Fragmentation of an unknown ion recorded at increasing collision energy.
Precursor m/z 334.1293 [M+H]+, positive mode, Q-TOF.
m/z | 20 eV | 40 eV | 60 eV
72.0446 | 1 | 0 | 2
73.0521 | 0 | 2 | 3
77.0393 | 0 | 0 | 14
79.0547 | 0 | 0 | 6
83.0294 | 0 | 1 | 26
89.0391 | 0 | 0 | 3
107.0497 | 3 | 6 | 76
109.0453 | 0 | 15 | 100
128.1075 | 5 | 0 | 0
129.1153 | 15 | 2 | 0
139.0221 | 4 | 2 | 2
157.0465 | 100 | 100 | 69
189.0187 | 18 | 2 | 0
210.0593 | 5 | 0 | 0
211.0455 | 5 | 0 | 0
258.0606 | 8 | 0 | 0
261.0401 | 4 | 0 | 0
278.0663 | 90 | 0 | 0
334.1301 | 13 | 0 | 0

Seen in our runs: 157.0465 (C8H7F2O+) tops the low-energy scan, 109.0453 (C7H6F+) tops the high-energy scan.
FRAGMENTS: 278.0663 C11H14F2NO3S+; 189.0187 C8H7F2OS+; 157.0465 C8H7F2O+; 129.1153 C7H15NO+; 109.0453 C7H6F+; 107.0497 C7H7O+
FORMULA: C15H21F2NO3S
SMILES: CC(C(=O)NC(C)(C)C)S(=O)Cc1cccc(OC(F)F)c1
